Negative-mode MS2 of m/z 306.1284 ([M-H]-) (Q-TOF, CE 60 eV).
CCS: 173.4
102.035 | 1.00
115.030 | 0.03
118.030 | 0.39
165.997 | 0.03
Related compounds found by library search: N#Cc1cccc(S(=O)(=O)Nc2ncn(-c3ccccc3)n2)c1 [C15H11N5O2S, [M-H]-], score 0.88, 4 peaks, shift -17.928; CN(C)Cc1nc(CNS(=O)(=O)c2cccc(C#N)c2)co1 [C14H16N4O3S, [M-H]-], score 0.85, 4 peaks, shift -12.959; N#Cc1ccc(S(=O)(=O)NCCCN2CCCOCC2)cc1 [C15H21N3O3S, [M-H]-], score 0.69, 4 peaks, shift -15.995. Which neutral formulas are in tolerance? C15H21N3O2S (+0.7 ppm), C12H19F6NO (-4.6 ppm), C17H22ClNO2 (+5.8 ppm), C12H20ClF2N5 (-6.0 ppm), C17H19F2NO2 (-8.8 ppm); 31 CHNOPSFCl formulas within 10 ppm. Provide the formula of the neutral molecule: C15H21N3O2S. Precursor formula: C15H20N3O2S-. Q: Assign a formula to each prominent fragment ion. 165.997 C7H4NO2S-, 102.035 C7H4N-. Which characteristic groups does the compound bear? tertiary amine; nitrile; sulfonamide; benzene ring. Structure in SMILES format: CN(C)C1(CNS(=O)(=O)c2ccc(C#N)cc2)CCCC1.
